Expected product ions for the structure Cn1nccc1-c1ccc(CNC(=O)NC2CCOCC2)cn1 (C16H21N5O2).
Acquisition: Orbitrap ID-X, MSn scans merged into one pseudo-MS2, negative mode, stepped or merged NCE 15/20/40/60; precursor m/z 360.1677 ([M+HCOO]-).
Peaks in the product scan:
> 30 % | 44.998,158.072
5–30 % | 187.099,213.078,314.162,360.167
